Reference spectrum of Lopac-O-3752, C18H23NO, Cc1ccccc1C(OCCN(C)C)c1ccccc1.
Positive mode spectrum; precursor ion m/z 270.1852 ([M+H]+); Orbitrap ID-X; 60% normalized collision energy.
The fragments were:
181.1018=0.15
179.0861=0.11
178.0783=0.03
166.0779=1.00
165.0703=0.57
153.0701=0.07
141.0700=0.11
115.0543=0.02
103.0542=0.03
